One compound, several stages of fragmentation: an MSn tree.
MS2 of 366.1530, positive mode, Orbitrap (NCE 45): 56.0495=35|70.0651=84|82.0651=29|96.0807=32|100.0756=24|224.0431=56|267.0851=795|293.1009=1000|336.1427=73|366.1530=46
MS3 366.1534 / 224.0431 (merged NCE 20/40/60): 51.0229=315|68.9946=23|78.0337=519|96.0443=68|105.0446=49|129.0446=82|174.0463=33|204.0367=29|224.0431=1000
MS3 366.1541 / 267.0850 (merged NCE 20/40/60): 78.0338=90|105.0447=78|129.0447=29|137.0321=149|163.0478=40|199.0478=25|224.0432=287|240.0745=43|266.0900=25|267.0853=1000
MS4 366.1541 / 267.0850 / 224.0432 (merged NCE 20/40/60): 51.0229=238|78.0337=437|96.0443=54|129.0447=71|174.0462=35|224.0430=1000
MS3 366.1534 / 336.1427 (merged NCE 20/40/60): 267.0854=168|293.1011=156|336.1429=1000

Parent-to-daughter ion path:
C17H19F3N5O+, minus C7H14N2O gives C10H5F3N3+
C17H19F3N5O+, minus C5H9NO gives C12H10F3N4+, minus C2H5N gives C10H5F3N3+
C17H19F3N5O+, minus CH2O gives C16H17F3N5+
How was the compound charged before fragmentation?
[M+H]+
Which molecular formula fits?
C17H18F3N5O
SMILES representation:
C(F)(F)(F)c1cc(N2CCN(C3COC3)CC2)nc(-c2cccnc2)n1
